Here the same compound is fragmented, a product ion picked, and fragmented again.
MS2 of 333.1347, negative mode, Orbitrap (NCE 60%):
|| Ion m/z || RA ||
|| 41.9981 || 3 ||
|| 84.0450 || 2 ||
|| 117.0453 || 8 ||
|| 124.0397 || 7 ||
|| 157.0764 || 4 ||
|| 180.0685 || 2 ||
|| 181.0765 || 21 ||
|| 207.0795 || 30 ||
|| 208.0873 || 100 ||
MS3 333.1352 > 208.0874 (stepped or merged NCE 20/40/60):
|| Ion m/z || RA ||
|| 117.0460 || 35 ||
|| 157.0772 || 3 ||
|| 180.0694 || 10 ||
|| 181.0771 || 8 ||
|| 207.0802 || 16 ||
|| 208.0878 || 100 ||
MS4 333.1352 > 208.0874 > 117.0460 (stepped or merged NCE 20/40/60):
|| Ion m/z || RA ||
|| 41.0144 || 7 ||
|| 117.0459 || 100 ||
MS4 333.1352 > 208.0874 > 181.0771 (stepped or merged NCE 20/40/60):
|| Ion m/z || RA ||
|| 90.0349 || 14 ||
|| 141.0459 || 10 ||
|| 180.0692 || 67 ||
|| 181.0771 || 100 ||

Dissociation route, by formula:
C19H17N4O2- -(C6H7NO2)-> C13H10N3- -(C6H5N)-> C7H5N2-
C19H17N4O2- -(C6H7NO2)-> C13H10N3- -(CHN)-> C12H9N2-
Adduct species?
[M-H]-
Which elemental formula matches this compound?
C19H18N4O2
Molecular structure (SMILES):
c1cc(-n2cnc3ccccc32)ccc1NC(=O)CNC(=O)C1CC1
